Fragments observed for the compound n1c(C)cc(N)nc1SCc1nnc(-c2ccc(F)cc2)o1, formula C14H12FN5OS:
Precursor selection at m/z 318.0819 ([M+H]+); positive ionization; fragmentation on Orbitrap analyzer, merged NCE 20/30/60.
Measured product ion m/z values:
54.0337 ; intensité 11 | 67.0289 ; intensité 8 (C3H3N2+) | 83.0602 ; intensité 14 | 95.0603 ; intensité 31 (C5H7N2+) | 108.0555 ; intensité 7 (C5H6N3+) | 121.0448 ; intensité 9 | 123.0241 ; intensité 52 | 123.0791 ; intensité 12 | 141.0356 ; intensité 8 (C5H7N3S+) | 150.0663 ; intensité 29 | 154.0433 ; intensité 100 (C6H8N3S+) | 179.0388 ; intensité 10 (C7H7N4S+) | 182.0385 ; intensité 16 | 197.0492 ; intensité 24 | 285.1025 ; intensité 43 | 318.0820 ; intensité 84 (C14H13FN5OS+)
